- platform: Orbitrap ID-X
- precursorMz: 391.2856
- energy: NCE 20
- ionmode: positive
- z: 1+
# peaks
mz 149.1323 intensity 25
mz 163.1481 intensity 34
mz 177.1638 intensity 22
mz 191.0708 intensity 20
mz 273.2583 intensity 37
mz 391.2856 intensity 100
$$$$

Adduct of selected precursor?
[M+H-H2O]+
What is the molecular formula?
C24H40O5
Precursor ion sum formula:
C24H39O4+
MS2 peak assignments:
273.2583 C20H33+, 163.1481 C12H19+, 149.1323 C11H17+
Rings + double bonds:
5
Class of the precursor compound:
Diterpenoids
Identify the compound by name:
4-((5-(6-Hydroxy-5,5,8a-trimethyl-2-methylenedecahydro-1-naphthalenyl)-3-methylpentyl)oxy)-4-oxobutanoic acid
Structural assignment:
C=C1CCC2C(C)(C)C(O)CCC2(C)C1CCC(C)CCOC(=O)CCC(=O)O
